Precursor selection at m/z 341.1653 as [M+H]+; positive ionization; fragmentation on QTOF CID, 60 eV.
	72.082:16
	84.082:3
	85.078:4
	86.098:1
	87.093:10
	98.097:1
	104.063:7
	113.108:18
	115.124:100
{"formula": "C15H24N4O3S", "fragments": "115.124 C6H15N2+; 113.108 C6H13N2+; 72.082 C4H10N+", "smiles": "CCN1CCN(C(=O)NCc2ccc(CS(N)(=O)=O)cc2)CC1"}
